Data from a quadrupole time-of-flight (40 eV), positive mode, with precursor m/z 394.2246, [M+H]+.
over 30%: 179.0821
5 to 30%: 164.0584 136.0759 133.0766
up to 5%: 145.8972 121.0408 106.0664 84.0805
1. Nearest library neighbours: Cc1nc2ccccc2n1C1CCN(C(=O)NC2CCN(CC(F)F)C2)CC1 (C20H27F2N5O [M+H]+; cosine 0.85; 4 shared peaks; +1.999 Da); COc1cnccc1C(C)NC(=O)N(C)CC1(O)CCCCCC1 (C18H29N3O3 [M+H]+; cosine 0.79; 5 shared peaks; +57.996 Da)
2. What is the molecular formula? C22H27N5O2
3. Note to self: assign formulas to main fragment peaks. 179.0821 C9H11N2O2+; 136.0759 C8H10NO+; 133.0766 C8H9N2+
4. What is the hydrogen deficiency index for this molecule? 12
5. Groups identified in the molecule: methoxy, urea, benzene ring, pyridine, piperidine, imidazole
6. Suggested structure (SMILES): COc1cnccc1C(C)NC(=O)N1CCC(n2c(C)nc3ccccc32)CC1
